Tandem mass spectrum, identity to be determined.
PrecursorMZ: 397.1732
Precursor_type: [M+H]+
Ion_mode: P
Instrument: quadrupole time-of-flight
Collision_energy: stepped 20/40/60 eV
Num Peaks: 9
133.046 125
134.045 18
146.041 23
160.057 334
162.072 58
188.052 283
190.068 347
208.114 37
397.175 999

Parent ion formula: C23H23F2N2O2+. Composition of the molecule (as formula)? C23H22F2N2O2. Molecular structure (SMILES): Cc1nc2cc(F)ccc2cc1C(=O)N1CCC(O)(Cc2ccccc2F)CC1. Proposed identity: 1-(7-fluoro-2-methylquinoline-3-carbonyl)-4-[(2-fluorophenyl)methyl]piperidin-4-ol.
